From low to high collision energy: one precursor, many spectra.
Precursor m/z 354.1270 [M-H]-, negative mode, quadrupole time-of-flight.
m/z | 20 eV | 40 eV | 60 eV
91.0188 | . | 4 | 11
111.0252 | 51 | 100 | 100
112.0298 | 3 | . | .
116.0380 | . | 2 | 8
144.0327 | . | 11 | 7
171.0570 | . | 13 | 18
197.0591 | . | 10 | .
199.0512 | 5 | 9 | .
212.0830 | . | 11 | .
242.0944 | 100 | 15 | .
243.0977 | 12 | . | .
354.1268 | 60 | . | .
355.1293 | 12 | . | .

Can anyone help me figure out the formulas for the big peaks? 212.0830 C12H10N3O-; 171.0570 C10H7N2O-; 144.0327 C8H4N2O-; 111.0252 C6H4FO-; 91.0188 C6H3O-. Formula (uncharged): C19H18FN3O3. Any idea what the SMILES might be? O=C(CCc1nc2ccccc2c(=O)[nH]1)NCCOc1ccccc1F.
